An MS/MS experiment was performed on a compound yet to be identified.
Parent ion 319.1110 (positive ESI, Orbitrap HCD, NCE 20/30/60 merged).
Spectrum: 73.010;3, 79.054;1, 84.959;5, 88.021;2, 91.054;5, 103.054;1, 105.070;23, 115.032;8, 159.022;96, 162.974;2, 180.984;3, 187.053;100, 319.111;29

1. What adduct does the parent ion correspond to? [M+H]+
2. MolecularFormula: C16H18N2O3S
3. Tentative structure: CCOC(=O)c1sc(NC(=O)CCc2ccccc2)nc1C
